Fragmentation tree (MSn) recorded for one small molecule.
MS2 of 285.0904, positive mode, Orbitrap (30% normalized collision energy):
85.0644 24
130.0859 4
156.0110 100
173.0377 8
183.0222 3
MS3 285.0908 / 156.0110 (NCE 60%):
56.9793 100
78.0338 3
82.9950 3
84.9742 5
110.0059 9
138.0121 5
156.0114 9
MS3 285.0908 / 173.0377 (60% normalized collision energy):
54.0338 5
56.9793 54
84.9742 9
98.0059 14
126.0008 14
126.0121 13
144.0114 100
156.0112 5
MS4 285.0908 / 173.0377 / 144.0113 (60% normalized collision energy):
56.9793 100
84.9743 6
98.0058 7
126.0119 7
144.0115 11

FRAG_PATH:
C12H17N2O4S+, minus C6H11NO2 gives C6H6NO2S+
C12H17N2O4S+, minus C6H8O2 gives C6H9N2O2S+, minus CH3N gives C5H6NO2S+
Q: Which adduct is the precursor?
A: [M+H]+
Q: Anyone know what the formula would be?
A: C12H16N2O4S
Q: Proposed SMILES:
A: O=C(O)c1csc(CCNC(=O)C2CCCCO2)n1
